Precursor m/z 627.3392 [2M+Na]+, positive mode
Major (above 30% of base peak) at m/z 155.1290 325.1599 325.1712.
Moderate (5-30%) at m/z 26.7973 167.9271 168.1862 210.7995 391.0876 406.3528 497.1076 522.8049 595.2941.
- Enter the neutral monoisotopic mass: 302.1743
- Molecular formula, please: C16H22N4O2
- What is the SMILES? COc1ccc2nc(C)c(C(=O)N3CCCC3C(C)C)n2n1
- Instrument: Bruker timsTOF Pro 2
- Energy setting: 60 eV
- Collision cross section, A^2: 238.7
